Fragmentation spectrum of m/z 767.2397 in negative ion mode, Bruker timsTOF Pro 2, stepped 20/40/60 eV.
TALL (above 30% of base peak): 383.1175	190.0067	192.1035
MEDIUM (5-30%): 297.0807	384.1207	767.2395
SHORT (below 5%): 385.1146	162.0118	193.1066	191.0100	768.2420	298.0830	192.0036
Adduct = [2M-H]-
Formula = C21H21ClN2O3
Fragments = 383.1175 C21H20ClN2O3-; 297.0807 C17H14ClN2O-; 192.1035 C11H14NO2-; 190.0067 C10H5ClNO-; 162.0118 C9H5ClN-
Groups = carboxylic acid, amide, benzene ring, indole, aryl chloride
Smiles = CC(CN(Cc1ccccc1)C(=O)Cc1c[nH]c2cc(Cl)ccc12)C(=O)O
Name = 3-[N-benzyl-2-(6-chloro-1H-indol-3-yl)acetamido]-2-methylpropanoic acid
